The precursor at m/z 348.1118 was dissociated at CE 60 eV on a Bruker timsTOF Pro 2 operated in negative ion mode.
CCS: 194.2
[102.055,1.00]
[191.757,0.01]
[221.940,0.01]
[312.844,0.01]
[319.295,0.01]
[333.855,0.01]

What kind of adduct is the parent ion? [M-H]-. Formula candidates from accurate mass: C17H20ClN3O3 (-0.7 ppm), C18H15N5O3 (+4.5 ppm), C10H16F5N5O3 (+5.0 ppm), C14H19F3N3O2P (+6.8 ppm); 80 CHNOPSFCl formulas within 10 ppm. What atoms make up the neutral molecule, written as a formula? C17H20ClN3O3. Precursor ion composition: C17H19ClN3O3-. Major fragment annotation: 102.055 C4H8NO2-. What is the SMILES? CCN(CC(=O)O)C(=O)Cc1c(C)nn(-c2ccc(Cl)cc2)c1C. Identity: 2-{2-[1-(4-chlorophenyl)-3,5-dimethyl-1H-pyrazol-4-yl]-N-ethylacetamido}acetic acid.
